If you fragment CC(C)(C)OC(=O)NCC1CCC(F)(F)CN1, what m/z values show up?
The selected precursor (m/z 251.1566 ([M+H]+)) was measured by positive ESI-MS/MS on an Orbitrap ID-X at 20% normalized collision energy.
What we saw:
m/z 134.0777 (I 14) C6H10F2N+
m/z 151.1043 (I 29) C6H13F2N2+
m/z 195.0943 (I 100) C7H13F2N2O2+
